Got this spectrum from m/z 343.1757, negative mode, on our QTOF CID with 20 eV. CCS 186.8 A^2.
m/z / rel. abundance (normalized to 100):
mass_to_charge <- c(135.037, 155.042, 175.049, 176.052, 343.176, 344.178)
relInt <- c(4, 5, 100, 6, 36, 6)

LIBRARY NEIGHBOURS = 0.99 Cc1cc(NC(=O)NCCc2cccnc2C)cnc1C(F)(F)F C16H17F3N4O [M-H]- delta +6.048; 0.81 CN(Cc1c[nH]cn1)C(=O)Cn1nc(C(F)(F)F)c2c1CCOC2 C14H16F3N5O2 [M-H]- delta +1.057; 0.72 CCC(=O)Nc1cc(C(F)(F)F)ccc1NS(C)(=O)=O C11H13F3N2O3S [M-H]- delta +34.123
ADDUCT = [M-H]-
NEUTRAL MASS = 344.1824
FORMULA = C16H23F3N4O
FRAGMENTS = 175.049 C7H6F3N2-, 155.042 C7H5F2N2-, 135.037 C7H4FN2-
NAME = 3-[5-methyl-6-(trifluoromethyl)pyridin-3-yl]-1-[(1-methylazepan-3-yl)methyl]urea
SMILES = Cc1cc(NC(=O)NCC2CCCCN(C)C2)cnc1C(F)(F)F
